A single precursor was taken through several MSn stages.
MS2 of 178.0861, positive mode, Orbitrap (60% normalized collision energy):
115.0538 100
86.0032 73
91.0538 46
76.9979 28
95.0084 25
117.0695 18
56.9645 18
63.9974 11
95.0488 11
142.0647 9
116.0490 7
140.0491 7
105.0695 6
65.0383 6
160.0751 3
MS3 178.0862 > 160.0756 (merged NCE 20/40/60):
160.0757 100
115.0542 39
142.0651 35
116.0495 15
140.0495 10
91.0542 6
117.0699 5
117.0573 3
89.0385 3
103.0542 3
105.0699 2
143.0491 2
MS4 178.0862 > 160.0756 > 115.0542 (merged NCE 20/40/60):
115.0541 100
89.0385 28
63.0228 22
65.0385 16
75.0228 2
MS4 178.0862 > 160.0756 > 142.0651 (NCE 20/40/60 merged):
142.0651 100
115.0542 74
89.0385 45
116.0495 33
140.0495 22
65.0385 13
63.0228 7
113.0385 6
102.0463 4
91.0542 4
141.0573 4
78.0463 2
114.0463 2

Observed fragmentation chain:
C10H12NO2+ -(H2O)-> C10H10NO+ -(CH3NO)-> C9H7+
C10H12NO2+ -(H2O)-> C10H10NO+ -(H2O)-> C10H8N+
{"adduct": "[M+H]+", "formula": "C10H11NO2", "smiles": "c1ccc2c(c1C(=O)O)CCNC2"}
